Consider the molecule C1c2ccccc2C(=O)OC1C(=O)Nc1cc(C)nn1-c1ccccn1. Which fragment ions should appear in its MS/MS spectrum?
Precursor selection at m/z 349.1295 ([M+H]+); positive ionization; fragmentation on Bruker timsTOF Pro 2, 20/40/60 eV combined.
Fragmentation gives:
78.035 3 C5H4N+ / 91.055 26 C7H7+ / 94.053 2 / 103.055 4 C8H7+ / 119.050 44 C8H7O+ /
133.029 6 C8H5O2+ / 147.045 9 C9H7O2+ / 158.072 2 C9H8N3+ / 175.099 40 C9H11N4+ / 201.078 11 C10H9N4O+ /
303.125 10 C18H15N4O+ / 321.135 4 C18H17N4O2+ / 349.130 100 C19H17N4O3+
CCS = 180.2
